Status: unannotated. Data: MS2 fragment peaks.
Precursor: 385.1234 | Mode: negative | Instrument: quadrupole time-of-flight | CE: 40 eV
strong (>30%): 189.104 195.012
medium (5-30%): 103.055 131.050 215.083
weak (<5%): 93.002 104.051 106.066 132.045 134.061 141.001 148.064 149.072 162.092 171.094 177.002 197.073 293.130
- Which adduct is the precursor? [M-H]-
- Molecular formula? C20H22N2O4S
- Chemical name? N-cyclopropyl-3-[2-(ethanesulfonyl)benzamido]-4-methylbenzamide
- Proposed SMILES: CCS(=O)(=O)c1ccccc1C(=O)Nc1cc(C(=O)NC2CC2)ccc1C
